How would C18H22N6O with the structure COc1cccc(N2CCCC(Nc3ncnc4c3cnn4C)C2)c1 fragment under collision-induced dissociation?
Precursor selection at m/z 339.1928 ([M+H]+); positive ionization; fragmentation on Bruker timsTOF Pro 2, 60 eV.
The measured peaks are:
107.0497 63
133.0516 36
134.0606 87
146.0972 48
147.1044 54
160.0765 38
162.0893 65
174.0781 100
175.0992 48
190.1230 39
216.1249 40
CCS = 182.6
